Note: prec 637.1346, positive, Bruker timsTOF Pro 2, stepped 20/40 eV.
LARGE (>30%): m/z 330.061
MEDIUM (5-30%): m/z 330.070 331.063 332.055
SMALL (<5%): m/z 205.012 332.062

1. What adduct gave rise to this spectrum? [2M+Na]+
2. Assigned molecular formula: C14H14ClN3O3
3. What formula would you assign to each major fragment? 330.061 C14H14ClN3NaO3+
